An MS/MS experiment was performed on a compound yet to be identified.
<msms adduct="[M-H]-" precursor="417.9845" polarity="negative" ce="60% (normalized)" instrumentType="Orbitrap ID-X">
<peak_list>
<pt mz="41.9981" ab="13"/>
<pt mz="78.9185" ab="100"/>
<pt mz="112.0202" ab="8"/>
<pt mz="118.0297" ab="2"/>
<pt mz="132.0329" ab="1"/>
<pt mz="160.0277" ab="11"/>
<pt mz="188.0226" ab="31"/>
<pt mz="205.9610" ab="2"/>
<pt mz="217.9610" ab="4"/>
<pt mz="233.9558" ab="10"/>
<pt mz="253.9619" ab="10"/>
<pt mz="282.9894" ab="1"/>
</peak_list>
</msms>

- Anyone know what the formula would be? C17H11BrFN3O4
- Structural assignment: O=C1CC2(C(=O)N1)C(=O)N(Cc1ccc(Br)cc1F)C(=O)c1cccn12
- What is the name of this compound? Ranirestat
